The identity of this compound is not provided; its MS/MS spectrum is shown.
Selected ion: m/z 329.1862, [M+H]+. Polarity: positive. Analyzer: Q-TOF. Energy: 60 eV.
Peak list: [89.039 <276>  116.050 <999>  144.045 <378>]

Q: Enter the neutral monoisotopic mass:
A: 328.1787
Q: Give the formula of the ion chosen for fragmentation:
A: C19H25N2O3+
Q: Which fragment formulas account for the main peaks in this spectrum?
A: 144.045 C9H6NO+; 116.050 C8H6N+; 89.039 C7H5+
Q: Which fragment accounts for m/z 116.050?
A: C8H6N+
Q: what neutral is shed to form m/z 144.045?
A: C10H19NO2
Q: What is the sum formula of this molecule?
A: C19H24N2O3
Q: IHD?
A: 9
Q: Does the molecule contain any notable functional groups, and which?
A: amide, nitrile, benzene ring, piperidine
Q: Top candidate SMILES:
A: Cc1cc(C#N)ccc1C(=O)N1CCC(OCC2CCCO2)CC1
Q: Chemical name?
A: 3-methyl-4-{4-[(oxolan-2-yl)methoxy]piperidine-1-carbonyl}benzonitrile
